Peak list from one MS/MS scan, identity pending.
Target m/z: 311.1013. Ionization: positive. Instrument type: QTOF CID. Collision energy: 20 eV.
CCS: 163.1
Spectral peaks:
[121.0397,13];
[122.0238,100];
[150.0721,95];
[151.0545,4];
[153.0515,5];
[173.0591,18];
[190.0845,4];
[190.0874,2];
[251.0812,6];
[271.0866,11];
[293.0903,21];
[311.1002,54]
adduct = [M+H]+
formula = C15H13F3N2O2
groups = amide; phenol; benzene ring; pyridine; trifluoromethyl
smiles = O=C(NCCc1ccccc1C(F)(F)F)c1cccnc1O
name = 2-hydroxy-N-{2-[2-(trifluoromethyl)phenyl]ethyl}pyridine-3-carboxamide
